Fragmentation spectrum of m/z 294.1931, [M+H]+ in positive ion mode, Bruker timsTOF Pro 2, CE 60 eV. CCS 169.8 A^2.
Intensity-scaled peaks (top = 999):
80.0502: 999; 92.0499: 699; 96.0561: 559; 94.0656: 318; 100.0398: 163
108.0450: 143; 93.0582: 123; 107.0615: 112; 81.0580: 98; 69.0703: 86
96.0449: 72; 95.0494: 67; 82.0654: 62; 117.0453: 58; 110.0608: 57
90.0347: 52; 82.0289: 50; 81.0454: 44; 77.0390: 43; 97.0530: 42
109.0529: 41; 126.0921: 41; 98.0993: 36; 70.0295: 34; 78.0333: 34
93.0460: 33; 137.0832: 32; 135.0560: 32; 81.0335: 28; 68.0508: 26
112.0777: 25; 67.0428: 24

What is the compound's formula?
C14H23N5O2
Structure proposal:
COC1CN(C(=O)N(C)C2CCCC2)CC1c1c[nH]nn1
